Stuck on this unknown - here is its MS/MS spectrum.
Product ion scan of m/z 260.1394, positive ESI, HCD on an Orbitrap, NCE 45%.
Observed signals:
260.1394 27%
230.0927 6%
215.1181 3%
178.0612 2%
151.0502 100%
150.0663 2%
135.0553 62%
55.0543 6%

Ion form [M+H]+; neutral M computed as 260.1394 - 1.0073 = 259.1321.
Q: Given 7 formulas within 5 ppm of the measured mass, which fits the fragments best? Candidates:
C14H17N3O2 +0.2 ppm, 100%
C6H19ClFN7O -0.9 ppm, 5%
C7H17N9S -2.5 ppm, 7%
C9H20F3N3S -3.4 ppm, 3%
C9H18ClN7 +3.5 ppm, 3%
m/z 135.0553 fits C7H7N2O+ from C14H17N3O2 but has no sub-formula in C7H17N9S.
C14H17N3O2 explains the most fragment signal, so it is taken as the formula (+0.2 ppm, 8 rings plus double bonds).
The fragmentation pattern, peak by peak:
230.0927 C12H12N3O2+, loss of C2H6
135.0553 C7H7N2O+, loss of C7H11NO
55.0543 C4H7+, loss of C10H11N3O2
The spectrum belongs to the C14H17N3O2 compound COc1cc(-c2noc(C(C)(C)C3CC3)n2)ccn1.
